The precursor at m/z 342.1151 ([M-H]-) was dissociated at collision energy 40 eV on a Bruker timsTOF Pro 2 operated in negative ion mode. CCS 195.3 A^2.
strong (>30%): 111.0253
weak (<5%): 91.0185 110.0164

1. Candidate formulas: C19H18FNO4 (+1.1 ppm), C12H26NO6PS (+1.5 ppm), C9H19F2N7O3S (-4.2 ppm); 65 CHNOPSFCl formulas within 10 ppm
2. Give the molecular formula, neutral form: C19H18FNO4
3. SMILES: O=C(O)c1cccc(C(=O)N2CCC(Oc3ccc(F)cc3)CC2)c1
